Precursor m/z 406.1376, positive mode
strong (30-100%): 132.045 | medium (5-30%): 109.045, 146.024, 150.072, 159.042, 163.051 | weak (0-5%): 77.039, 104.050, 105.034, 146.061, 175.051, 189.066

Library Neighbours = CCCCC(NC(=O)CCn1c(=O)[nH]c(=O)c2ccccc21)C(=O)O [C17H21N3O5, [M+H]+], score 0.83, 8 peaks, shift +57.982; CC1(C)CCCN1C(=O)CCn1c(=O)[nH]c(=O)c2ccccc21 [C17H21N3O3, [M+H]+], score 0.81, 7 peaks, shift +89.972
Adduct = [M+H]+
Formula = C20H18F3N3O3
Rdbe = 12
Smiles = CN(Cc1ccccc1C(F)(F)F)C(=O)CCn1c(=O)[nH]c(=O)c2ccccc21
Instrument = Bruker timsTOF Pro 2
Collision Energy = 60 eV
Ccs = 186.0
